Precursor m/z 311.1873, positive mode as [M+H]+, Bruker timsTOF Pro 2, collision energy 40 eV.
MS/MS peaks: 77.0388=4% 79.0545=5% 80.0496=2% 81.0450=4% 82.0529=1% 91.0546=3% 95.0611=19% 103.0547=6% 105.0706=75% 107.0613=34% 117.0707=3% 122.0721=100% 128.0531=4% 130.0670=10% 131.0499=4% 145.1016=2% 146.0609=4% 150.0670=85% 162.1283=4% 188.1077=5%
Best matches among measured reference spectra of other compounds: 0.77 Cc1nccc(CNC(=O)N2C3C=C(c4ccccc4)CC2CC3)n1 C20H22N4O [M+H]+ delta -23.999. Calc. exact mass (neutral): 310.1794. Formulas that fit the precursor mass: C18H22N4O (+2.1 ppm), C8H20F2N10O (+3.4 ppm), C17H27ClN2O (-3.8 ppm), C12H27ClN4O3 (+9.2 ppm); 24 CHNOPSFCl formulas within 10 ppm. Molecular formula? C18H22N4O. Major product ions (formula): 150.0670 C7H8N3O+, 122.0721 C6H8N3+, 107.0613 C6H7N2+, 105.0706 C8H9+, 95.0611 C5H7N2+. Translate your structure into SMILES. C=CCN(CCc1ccccc1)C(=O)NCc1ccnc(C)n1.
